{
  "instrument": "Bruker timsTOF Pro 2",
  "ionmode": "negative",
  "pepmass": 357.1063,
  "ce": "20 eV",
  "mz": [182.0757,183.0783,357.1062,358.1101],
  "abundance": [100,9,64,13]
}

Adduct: [M-H]-
Formula: C14H22N4O3S2
Smiles: O=C(Nc1nnc(C2CCCCC2)s1)NC1CCS(=O)(=O)CC1
